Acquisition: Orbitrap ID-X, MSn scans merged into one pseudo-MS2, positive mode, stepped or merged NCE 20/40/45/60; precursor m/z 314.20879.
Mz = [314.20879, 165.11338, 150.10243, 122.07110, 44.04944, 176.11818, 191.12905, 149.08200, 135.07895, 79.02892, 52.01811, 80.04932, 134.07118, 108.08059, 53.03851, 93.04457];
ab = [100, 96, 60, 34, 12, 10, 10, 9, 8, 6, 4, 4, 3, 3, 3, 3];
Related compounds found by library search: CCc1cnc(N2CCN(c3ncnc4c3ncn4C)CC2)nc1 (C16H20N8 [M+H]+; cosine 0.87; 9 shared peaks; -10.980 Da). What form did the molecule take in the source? [M+H]+. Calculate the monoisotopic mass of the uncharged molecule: 313.2015. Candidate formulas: C16H23N7 (+0.1 ppm), C12H28FN3O5 (+0.7 ppm), C15H27N3O4 (+4.3 ppm), C15H27F4NO (-4.4 ppm); 6 CHNOPSFCl formulas within 5 ppm. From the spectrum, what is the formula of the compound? C16H23N7. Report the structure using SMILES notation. CCc1cnc(N2CCN(c3ccc(N(C)C)nn3)CC2)nc1.
